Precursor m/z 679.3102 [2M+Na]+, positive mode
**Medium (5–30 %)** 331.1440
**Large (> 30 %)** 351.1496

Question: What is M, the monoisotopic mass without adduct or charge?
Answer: 328.1598
Question: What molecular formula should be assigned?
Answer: C16H22F2N2O3
Question: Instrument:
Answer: Bruker timsTOF Pro 2
Question: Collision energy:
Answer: 40 eV
Question: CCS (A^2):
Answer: 248.3
